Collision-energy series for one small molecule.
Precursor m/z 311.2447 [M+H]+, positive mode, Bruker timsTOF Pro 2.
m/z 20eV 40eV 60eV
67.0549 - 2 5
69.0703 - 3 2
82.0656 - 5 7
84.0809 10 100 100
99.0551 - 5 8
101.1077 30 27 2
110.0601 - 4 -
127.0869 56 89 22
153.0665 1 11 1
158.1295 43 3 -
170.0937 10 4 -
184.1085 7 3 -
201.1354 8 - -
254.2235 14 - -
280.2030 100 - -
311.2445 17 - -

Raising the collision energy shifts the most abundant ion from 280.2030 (C15H26N3O2+) to 84.0809 (C5H10N+).
Q: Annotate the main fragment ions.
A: 280.2030 C15H26N3O2+, 254.2235 C14H28N3O+, 170.0937 C7H12N3O2+, 158.1295 C7H16N3O+, 153.0665 C7H9N2O2+, 127.0869 C6H11N2O+, 101.1077 C5H13N2+, 84.0809 C5H10N+
Q: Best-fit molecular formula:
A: C16H30N4O2
Q: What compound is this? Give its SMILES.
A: CNC(=O)NC1CCN(C(=O)NC2CCCCCCC2)CC1
Q: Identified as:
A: N-cyclooctyl-4-[(methylcarbamoyl)amino]piperidine-1-carboxamide
